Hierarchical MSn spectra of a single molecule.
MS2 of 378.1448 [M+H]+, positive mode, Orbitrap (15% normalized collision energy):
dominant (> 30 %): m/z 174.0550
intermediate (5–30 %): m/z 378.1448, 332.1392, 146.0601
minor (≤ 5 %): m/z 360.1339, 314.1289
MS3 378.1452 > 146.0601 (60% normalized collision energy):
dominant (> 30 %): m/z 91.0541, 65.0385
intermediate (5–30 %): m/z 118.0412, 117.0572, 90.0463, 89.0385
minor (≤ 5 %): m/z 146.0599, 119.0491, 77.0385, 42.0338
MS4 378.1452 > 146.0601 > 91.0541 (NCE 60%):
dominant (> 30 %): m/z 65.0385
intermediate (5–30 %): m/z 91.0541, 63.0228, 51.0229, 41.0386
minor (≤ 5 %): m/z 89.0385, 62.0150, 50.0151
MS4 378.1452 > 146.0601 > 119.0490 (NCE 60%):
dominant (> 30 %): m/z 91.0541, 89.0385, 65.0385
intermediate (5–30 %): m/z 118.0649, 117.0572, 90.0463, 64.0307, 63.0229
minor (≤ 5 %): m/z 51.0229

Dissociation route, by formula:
C21H20N3O4+ -(C12H12N2O3)-> C9H8NO+ -(C2HNO)-> C7H7+
C21H20N3O4+ -(C12H12N2O3)-> C9H8NO+ -(CHN)-> C8H7O+
FORMULA: C21H19N3O4
CLASS: Carboxylic acids and derivatives / Amino acids, peptides, and analogues
SMILES: O=C(CN1Cc2ccccc2C1=O)NC(Cc1c[nH]c2ccccc12)C(=O)O
